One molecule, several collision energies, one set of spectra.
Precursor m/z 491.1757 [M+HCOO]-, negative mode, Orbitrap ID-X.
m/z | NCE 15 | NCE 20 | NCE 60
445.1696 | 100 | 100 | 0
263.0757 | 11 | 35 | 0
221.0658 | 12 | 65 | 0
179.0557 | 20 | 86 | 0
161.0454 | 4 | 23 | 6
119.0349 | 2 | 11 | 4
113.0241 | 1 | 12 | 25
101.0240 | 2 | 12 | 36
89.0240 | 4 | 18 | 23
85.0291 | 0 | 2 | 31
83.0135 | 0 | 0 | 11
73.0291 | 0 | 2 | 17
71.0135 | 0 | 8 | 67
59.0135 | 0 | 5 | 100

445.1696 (C20H29O11-) rules the low-energy spectrum, and 59.0135 (C2H3O2-) rules the high-energy one.
Q: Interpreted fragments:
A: 445.1696 C20H29O11-, 263.0757 C10H15O8-, 221.0658 C8H13O7-, 179.0557 C6H11O6-, 161.0454 C6H9O5-, 119.0349 C4H7O4-, 113.0241 C5H5O3-, 101.0240 C4H5O3-
Q: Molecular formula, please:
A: C20H30O11
Q: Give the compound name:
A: Phenethyl sophoroside
Q: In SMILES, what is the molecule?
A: OCC1OC(OC2C(OCCc3ccccc3)OC(CO)C(O)C2O)C(O)C(O)C1O
